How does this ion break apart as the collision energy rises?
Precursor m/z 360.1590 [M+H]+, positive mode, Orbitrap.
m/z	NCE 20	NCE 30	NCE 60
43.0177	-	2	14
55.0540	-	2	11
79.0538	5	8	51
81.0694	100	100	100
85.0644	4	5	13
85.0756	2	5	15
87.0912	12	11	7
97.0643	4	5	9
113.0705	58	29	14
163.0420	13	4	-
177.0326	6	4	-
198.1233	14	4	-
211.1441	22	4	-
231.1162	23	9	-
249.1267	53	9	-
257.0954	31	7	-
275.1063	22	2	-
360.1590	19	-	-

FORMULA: C15H25N3O5S
SMILES: C1(NC(=O)C(=O)N2CCN(S(=O)(=O)CC3CCCCO3)CC2)CC1
NAME: N-cyclopropyl-2-{4-[(oxan-2-yl)methanesulfonyl]piperazin-1-yl}-2-oxoacetamide
